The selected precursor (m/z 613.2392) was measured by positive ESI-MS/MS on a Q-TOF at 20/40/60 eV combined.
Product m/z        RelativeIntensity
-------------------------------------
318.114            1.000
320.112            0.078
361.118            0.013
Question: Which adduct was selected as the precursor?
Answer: [2M+Na]+
Question: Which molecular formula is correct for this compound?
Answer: C15H21NO3S
Question: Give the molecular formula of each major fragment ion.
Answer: 318.114 C15H21NNaO3S+
